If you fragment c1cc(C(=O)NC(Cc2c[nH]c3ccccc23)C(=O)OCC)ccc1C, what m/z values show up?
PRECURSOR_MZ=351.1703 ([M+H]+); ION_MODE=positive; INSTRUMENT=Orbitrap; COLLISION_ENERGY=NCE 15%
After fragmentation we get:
277.1337 [100] C18H17N2O+
119.0493 [43] C8H7O+
305.1285 [38] C19H17N2O2+
351.1702 [25] C21H23N2O3+
216.1020 [11] C13H14NO2+
130.0652 [5] C9H8N+
188.0708 [4] C11H10NO2+
333.1599 [4] C21H21N2O2+
